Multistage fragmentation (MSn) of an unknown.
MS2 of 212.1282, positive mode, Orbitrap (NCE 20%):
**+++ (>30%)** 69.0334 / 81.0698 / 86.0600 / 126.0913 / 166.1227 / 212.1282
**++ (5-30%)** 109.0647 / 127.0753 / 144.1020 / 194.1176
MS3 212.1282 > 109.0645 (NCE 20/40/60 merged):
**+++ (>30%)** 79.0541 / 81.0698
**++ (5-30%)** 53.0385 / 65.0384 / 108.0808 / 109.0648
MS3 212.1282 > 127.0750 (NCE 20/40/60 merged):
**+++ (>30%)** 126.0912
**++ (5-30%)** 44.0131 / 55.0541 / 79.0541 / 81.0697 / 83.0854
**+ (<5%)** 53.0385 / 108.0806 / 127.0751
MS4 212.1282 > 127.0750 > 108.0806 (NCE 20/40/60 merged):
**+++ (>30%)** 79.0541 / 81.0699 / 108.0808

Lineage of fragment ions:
C11H18NO3+ -(C4H9NO2)-> C7H9O+
C11H18NO3+ -(C4H7NO)-> C7H11O2+
What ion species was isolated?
[M+H]+
Neutral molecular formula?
C11H17NO3
Canonical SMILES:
O=C(O)C1CCC(NC(=O)C2CC2)CC1
Chemical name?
4-cyclopropaneamidocyclohexane-1-carboxylic acid
